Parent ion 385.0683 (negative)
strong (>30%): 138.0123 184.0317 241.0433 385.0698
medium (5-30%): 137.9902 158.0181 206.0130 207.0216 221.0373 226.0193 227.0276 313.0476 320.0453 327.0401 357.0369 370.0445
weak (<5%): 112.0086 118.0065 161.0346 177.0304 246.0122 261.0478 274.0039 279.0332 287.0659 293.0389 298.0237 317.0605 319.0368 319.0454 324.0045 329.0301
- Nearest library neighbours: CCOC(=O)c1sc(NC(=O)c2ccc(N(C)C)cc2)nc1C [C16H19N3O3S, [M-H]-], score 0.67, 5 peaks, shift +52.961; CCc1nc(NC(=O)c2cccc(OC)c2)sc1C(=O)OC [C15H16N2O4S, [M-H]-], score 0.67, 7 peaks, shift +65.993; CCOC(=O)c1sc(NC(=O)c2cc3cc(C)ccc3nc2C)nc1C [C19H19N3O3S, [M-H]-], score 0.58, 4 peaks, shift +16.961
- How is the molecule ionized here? [M-H]-
- Candidate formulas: C16H16F2N2O5S (+2.0 ppm), C10H18F4N2O7S (-3.9 ppm), C25H10F4 (+9.6 ppm); 197 CHNOPSFCl formulas within 10 ppm
- Based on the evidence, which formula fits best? C16H16F2N2O5S
- For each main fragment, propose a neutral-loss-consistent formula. 370.0445 C15H12F2N2O5S-, 357.0369 C14H11F2N2O5S-, 313.0476 C13H11F2N2O3S-, 158.0181 C7H4F2O2-, 138.0123 C7H3FO2-
- Which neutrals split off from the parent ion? CH3 (a methyl radical) to 370.0445; C2H4 (ethylene) to 357.0369
- 2D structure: CCOC(=O)c1sc(NC(=O)c2ccc(OC(F)F)c(OC)c2)nc1C
- Instrument: Bruker timsTOF Pro 2
- Energy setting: 40 eV
- Collision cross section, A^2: 194.5
